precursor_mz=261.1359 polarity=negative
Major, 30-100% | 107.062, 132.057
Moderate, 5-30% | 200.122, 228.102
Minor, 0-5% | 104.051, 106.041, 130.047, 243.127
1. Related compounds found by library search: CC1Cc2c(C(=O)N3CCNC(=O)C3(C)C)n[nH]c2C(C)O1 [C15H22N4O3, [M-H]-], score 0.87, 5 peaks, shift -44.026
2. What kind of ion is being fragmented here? [M-H]-
3. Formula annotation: C13H18N4O2
4. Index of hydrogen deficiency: 7
5. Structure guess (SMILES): CC1(C)C(=O)NCCN1C(=O)c1n[nH]c2c1CCC2
6. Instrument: Bruker timsTOF Pro 2
7. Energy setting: 40 eV
8. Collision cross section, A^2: 166.1
